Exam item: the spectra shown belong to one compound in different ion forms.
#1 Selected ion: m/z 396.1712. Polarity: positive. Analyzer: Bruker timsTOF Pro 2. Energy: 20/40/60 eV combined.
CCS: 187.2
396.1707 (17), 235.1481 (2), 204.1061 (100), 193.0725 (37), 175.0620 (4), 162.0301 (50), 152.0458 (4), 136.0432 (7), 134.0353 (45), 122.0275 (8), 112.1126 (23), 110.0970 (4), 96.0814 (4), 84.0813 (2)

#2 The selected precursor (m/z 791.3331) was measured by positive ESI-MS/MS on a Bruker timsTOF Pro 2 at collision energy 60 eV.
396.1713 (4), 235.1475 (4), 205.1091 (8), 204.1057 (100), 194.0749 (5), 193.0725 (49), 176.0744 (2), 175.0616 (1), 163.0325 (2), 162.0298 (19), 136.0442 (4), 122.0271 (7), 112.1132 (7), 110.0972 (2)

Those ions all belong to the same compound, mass 395.1639 from 396.1712 as [M+H]+; 395.1629 from 791.3331 as [2M+H]+.
{"formula": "C17H25N5O4S", "fragments": "from the [M+H]+ precursor, 204.1061 C9H18NO2S+; 193.0725 C8H9N4O2+; 162.0301 C7H4N3O2+; 134.0353 C6H4N3O+; 112.1126 C7H14N+", "smiles": "CCS(=O)(=O)N1CCC(C(C)N(C)C(=O)c2ccc3[nH]c(=O)[nH]c3n2)CC1"}
